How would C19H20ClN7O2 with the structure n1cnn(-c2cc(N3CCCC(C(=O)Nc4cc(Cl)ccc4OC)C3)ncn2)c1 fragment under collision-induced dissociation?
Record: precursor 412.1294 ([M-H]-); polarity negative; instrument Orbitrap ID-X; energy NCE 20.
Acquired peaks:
strong (>30%): 412.1283 [C19H19ClN7O2-]
medium (5-30%): 156.0213 243.0987
weak (<5%): 140.9979 167.9850 [C7H3ClNO2-]
